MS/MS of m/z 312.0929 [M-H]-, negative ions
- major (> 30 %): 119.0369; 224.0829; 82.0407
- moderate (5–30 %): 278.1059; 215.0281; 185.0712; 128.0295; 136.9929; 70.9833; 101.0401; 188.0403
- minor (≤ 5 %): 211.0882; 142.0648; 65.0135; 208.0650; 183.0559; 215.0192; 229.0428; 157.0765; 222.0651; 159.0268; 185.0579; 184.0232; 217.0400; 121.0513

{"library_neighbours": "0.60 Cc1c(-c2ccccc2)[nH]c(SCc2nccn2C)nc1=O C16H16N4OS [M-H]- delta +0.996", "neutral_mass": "313.0997", "formula": "C15H15N5OS", "fragments": "215.0281 C11H7N2OS-, 208.0650 C8H10N5S-, 188.0403 C10H8N2S-, 185.0712 C11H9N2O-, 183.0559 C11H7N2O-, 128.0295 C4H6N3S-, 82.0407 C3H4N3-, 65.0135 C3HN2-", "smiles": "Cc1c(-c2ccccc2)[nH]c(SCc2ncnn2C)nc1=O", "instrument": "Bruker timsTOF Pro 2", "collision_energy": "60 eV", "ccs": "176.2"}
